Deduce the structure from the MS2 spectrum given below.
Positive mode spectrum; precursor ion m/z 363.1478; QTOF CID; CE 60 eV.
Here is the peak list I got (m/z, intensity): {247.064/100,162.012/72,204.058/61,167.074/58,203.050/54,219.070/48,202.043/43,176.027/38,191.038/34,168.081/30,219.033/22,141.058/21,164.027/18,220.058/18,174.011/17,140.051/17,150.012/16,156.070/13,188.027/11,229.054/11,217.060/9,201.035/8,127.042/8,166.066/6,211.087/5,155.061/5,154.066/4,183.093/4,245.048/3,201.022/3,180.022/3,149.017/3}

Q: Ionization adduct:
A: [M+H]+
Q: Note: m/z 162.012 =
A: C9H5ClN+
Q: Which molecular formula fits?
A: C19H23ClN2O3
Q: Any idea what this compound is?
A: 6-chloro-2-cyclopropyl-N-(4-hydroxy-1-methoxy-2-methylbutan-2-yl)quinoline-4-carboxamide
Q: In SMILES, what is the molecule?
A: C1CC1c1cc(C(=O)NC(C)(CCO)COC)c2cc(Cl)ccc2n1
